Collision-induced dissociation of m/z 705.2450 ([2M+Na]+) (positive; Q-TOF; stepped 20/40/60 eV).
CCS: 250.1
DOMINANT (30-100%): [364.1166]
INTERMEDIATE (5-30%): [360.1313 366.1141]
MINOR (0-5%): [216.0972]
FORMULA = C14H22F3NO3S
GROUPS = amide; sulfone; piperidine; pyrrolidine; trifluoromethyl
SMILES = CC(C)S(=O)(=O)CC(=O)N1C2CCC1CC(CC(F)(F)F)C2
